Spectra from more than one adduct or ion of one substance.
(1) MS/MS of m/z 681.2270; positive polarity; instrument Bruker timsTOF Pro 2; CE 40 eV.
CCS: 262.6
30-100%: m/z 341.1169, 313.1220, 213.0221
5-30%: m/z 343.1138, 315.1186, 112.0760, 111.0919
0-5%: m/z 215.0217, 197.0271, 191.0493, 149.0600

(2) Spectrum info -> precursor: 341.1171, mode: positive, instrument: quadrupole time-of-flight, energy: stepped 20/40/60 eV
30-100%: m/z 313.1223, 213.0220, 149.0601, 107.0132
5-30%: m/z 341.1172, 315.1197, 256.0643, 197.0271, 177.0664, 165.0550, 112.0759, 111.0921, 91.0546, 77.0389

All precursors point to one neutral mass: 340.1099 from 681.2270 as [2M+H]+; 340.1098 from 341.1171 as [M+H]+.
1. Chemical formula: C15H20N2O5S
2. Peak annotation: from the [2M+H]+ precursor, 313.1220 C14H21N2O4S+; 213.0221 C9H9O4S+; 112.0760 C6H10NO+; 111.0919 C6H11N2+
3. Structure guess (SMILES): CC1(C)C(=O)NCCN1S(=O)(=O)c1ccc2c(c1)OCCCO2
4. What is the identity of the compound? 4-(3,4-dihydro-2H-1,5-benzodioxepine-7-sulfonyl)-3,3-dimethylpiperazin-2-one
